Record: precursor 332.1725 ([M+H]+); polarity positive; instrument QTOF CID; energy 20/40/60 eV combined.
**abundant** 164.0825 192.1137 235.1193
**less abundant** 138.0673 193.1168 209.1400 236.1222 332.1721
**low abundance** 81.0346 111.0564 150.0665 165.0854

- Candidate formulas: C11H24F3N5OS (-0.4 ppm), C16H21N5O3 (+2.4 ppm), C16H24ClF2N3 (+7.7 ppm), C13H25N5O3S (-7.8 ppm); 36 CHNOPSFCl formulas within 10 ppm
- What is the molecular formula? C16H21N5O3
- Formula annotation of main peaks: 235.1193 C11H15N4O2+; 209.1400 C10H17N4O+; 192.1137 C10H14N3O+; 164.0825 C8H10N3O+; 138.0673 C6H8N3O+
- What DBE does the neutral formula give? 9
- Translate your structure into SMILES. Cn1ccnc(N2CCCC(NC(=O)NCc3ccoc3)C2)c1=O
